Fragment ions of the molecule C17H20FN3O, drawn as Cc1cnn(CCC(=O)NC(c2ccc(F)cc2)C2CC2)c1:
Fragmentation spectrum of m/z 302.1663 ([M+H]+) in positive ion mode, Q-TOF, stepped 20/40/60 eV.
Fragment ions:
strong (above 30% of base peak): [149.0767 109.0452]
medium (5-30%): [147.0608 134.0529 129.0699]
weak (below 5%): [137.0712 133.0452 83.0294]
Collision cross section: 176.8
